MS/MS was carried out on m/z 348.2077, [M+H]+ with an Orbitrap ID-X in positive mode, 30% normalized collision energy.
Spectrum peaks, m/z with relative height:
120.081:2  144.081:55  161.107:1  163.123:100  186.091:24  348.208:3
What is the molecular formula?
C22H25N3O
Best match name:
3-(1-METHYL-1H-INDOL-5-YL)-1-(4-PHENYLPIPERAZIN-1-YL)PROPAN-1-ONE
Proposed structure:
Cn1ccc2cc(CCC(=O)N3CCN(c4ccccc4)CC3)ccc21
